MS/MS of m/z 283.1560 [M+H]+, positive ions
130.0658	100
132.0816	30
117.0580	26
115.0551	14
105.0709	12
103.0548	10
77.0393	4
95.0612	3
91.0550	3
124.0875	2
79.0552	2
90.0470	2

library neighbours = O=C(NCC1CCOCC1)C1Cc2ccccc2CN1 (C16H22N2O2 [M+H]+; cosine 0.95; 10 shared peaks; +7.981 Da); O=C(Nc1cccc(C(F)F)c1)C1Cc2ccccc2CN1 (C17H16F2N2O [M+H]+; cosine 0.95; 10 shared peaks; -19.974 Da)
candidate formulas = C16H18N4O (+2.3 ppm), C15H23ClN2O (-4.1 ppm), C8H22N6O3S (+4.7 ppm), C11H18F4N4 (+7.0 ppm), C15H22O5 (+7.1 ppm); 19 CHNOPSFCl formulas within 10 ppm
formula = C16H18N4O
precursor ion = C16H19N4O+
fragments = 132.0816 C9H10N+, 130.0658 C9H8N+, 117.0580 C8H7N+, 115.0551 C9H7+, 105.0709 C8H9+
diagnostic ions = 91.0550 = benzyl/tropylium; 77.0393 = phenyl
smiles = c1cccc2c1CC(C(=O)N1CCc3[nH]ncc3C1)NC2
instrument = Bruker timsTOF Pro 2
collision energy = 60 eV
ccs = 167.9
